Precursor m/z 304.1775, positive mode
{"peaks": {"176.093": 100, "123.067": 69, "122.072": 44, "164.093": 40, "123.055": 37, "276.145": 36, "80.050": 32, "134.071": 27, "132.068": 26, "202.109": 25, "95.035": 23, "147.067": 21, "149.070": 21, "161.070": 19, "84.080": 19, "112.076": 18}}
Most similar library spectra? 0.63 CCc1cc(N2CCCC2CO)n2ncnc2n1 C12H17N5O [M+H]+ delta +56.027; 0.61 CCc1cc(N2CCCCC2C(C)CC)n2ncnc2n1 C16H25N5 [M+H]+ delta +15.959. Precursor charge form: [M+H]+. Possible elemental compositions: C15H21N5O2 (+2.3 ppm), C13H26N3O3P (-3.1 ppm), C15H29NOS2 (+3.8 ppm), C9H23F2N5O4 (-5.2 ppm), C10H21F4N5O (+6.6 ppm); 14 CHNOPSFCl formulas within 10 ppm. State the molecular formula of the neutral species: C15H21N5O2. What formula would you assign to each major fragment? 276.145 C13H18N5O2+; 202.109 C10H12N5+; 176.093 C8H10N5+; 164.093 C7H10N5+; 80.050 C5H6N+. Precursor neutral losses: C2H4 (ethylene) to 276.145. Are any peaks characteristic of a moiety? 84.080 = tetrahydropyridinium (piperidine type). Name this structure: ethyl 1-{5-ethyl-[1,2,4]triazolo[1,5-a]pyrimidin-7-yl}piperidine-4-carboxylate. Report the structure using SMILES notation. CCOC(=O)C1CCN(c2cc(CC)nc3ncnn23)CC1. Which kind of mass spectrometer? Bruker timsTOF Pro 2. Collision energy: 60 eV. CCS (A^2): 173.4.
